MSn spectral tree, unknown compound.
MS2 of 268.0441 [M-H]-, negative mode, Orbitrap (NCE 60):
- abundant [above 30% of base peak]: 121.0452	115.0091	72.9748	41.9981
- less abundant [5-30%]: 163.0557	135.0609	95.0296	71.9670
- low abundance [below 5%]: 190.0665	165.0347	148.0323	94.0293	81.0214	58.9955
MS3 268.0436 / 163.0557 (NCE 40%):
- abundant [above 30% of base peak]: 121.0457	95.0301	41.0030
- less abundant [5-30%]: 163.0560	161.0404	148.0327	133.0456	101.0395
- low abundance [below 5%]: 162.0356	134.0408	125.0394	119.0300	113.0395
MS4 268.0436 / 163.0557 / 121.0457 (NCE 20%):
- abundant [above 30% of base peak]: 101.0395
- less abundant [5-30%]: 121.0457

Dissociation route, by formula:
C12H11FNO3S-, minus C2H3NO2S gives C10H8FO-, minus C2H2O gives C8H6F-
- MolecularFormula: C12H12FNO3S
- Any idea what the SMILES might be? O=C(O)C1CSC(Cc2ccc(F)cc2)C(=O)N1
- Known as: 6-(4-fluorobenzyl)-5-oxothiomorpholine-3-carboxylic acid
